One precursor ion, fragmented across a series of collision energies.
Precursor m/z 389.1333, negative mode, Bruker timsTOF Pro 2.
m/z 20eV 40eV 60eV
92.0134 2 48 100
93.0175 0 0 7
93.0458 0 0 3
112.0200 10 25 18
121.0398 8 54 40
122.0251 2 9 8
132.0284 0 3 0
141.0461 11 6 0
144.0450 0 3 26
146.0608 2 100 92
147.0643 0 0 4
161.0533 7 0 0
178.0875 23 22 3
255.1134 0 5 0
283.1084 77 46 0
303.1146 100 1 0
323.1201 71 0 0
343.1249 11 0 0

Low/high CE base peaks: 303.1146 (C16H16FN2O3-) / 92.0134 (C5H2NO-).
Adduct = [M+HCOO]-
Fragments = 343.1249 C16H18F3N2O3-; 323.1201 C16H17F2N2O3-; 303.1146 C16H16FN2O3-; 283.1084 C16H15N2O3-; 178.0875 C10H12NO2-; 146.0608 C9H8NO-; 144.0450 C9H6NO-; 121.0398 C6H5N2O-
Formula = C16H19F3N2O3
Smiles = COc1ccccc1CCC(=O)N1CC(C(N)=O)C(C(F)(F)F)C1
